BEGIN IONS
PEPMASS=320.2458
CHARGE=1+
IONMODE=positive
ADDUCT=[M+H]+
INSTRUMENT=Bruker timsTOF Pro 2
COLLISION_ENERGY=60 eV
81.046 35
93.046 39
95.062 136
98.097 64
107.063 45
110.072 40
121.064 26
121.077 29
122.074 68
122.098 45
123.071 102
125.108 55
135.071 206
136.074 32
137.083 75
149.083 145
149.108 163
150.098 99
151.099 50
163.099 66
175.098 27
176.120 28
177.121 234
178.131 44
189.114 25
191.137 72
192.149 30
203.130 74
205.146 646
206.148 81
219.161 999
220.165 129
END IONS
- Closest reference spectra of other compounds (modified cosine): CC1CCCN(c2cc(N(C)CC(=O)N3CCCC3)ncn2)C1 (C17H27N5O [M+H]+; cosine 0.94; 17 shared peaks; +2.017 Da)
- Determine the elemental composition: C17H29N5O
- Double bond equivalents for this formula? 6
- Compound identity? N,N-diethyl-2-{methyl[6-(3-methylpiperidin-1-yl)pyrimidin-4-yl]amino}acetamide
- Structural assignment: CCN(CC)C(=O)CN(C)c1cc(N2CCCC(C)C2)ncn1
